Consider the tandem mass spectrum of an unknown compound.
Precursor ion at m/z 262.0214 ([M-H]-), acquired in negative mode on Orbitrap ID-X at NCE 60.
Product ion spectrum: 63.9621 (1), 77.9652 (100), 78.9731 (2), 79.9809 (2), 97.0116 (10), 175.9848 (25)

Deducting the [M-H]- adduct from the precursor gives 262.0214 + 1.0073 = 263.0287 Da.
The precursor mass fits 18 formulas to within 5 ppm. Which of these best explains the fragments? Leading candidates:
C9H13NO4S2 +0.3 ppm, 100%
C7H7F2N5O2S -0.7 ppm, 100%
C8H11FN3O2PS -2.6 ppm, 100%
Equal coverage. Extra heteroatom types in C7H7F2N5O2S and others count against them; C9H13NO4S2 stands (+0.3 ppm, RDBE 4).
Diagnostic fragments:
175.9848 C5H6NO2S2-, loss of C4H6O2
97.0116 C5H5S-, loss of C4H7NO4S
77.9652 NO2S-, loss of C9H12O2S
Rough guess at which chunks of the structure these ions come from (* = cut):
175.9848 *NS(=O)(=O)c1sccc1C
97.0116 *c1sccc1C
77.9652 *NS(*)(=O)=O
Correct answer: O=S(=O)(NC(C)CC(=O)O)c1sccc1C with formula C9H13NO4S2
